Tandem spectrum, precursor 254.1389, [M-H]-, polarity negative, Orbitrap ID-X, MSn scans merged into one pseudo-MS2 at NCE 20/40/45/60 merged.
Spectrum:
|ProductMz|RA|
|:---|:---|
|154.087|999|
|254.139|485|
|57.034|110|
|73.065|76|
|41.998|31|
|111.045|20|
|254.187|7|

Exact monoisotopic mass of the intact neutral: 255.1471
Can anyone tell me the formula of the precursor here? C13H20NO4-
Fragmentation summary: 154.087 C8H12NO2-, 73.065 C4H9O-, 57.034 C3H5O-, 41.998 CNO-
m/z 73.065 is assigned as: C4H9O-
Loss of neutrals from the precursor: C5H8O2 (a Boc group, as isobutene + CO2) to 154.087
Can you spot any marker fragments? 41.998 = cyanate
Molecular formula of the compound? C13H21NO4
Determine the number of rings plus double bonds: 4
Please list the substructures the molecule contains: carboxylic acid; carbamate; pyrrolidine
Report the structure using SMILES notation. CC(C)(C)OC(=O)N1CC2CCCC2(C(=O)O)C1
